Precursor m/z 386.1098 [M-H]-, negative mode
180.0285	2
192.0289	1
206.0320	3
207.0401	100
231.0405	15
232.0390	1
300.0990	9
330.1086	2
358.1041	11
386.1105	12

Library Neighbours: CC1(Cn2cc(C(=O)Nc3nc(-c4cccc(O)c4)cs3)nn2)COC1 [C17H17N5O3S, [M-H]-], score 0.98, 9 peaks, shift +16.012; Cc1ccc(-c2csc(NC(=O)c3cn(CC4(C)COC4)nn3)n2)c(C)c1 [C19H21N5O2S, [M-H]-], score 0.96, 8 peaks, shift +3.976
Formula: C18H18FN5O2S
Fragments: 207.0401 C10H8FN2S-, 206.0320 C10H7FN2S-
Groups: amide; benzene ring; thiazole; aryl fluoride
Smiles: C(=O)(Nc1nc(-c2ccc(F)cc2)c(C)s1)c1cn(CC2(C)COC2)nn1
Instrument: Bruker timsTOF Pro 2
Collision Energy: 20 eV
Ccs: 204.4
